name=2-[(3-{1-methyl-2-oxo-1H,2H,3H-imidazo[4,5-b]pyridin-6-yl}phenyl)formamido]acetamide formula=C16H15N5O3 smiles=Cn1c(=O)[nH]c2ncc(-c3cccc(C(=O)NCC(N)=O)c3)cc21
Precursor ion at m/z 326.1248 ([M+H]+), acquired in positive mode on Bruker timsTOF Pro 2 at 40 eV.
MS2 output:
140.0499=3
167.0604=5
169.0767=3
181.0767=3
196.0869=5 = C12H10N3+
209.0591=4
223.0742=2
224.0824=100 = C13H10N3O+
225.0890=59
238.0988=3
252.0773=42 = C14H10N3O2+
281.1039=73 = C15H13N4O2+
